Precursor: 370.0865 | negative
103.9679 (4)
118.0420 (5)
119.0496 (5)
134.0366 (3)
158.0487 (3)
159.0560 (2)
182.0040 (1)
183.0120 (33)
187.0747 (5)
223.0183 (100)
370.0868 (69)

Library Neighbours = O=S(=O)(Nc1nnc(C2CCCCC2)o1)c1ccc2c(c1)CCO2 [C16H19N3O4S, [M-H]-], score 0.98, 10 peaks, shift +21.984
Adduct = [M-H]-
Neutral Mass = 371.0940
Candidate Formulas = C18H17N3O4S (-0.5 ppm), C10H21N5O6S2 (+1.2 ppm), C10H19ClFN7O3S (-1.3 ppm); 125 CHNOPSFCl formulas within 10 ppm
Formula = C18H17N3O4S
Rdbe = 12
Smiles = Cc1ccc(-c2nnc(NS(=O)(=O)c3ccc4c(c3)CCO4)o2)c(C)c1
Name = N-[5-(2,4-dimethylphenyl)-1,3,4-oxadiazol-2-yl]-2,3-dihydro-1-benzofuran-5-sulfonamide
Instrument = Bruker timsTOF Pro 2
Collision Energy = 20/40/60 eV combined
Ccs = 203.6
